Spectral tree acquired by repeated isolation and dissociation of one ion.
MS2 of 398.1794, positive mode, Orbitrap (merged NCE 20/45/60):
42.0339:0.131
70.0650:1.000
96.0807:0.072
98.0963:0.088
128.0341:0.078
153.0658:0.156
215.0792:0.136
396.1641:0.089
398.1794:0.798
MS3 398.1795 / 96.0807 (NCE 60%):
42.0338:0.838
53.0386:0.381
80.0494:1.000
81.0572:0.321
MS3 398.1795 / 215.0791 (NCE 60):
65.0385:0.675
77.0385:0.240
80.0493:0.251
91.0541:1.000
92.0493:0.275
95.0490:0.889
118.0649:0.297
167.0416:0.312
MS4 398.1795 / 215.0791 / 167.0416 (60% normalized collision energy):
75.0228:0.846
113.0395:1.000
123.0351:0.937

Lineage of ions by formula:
C18H23F3N5O2+, minus C12H13F3N4O2 gives C6H10N+
C18H23F3N5O2+, minus C8H13N3O2 gives C10H10F3N2+, minus C2H5F gives C8H5F2N2+
Adduct	[M+H]+
Formula	C18H22F3N5O2
Smiles	Cc1cnc(C(=O)N2CCn3c(C(F)(F)F)nc(C4CCN(C)CC4)c3C2)o1
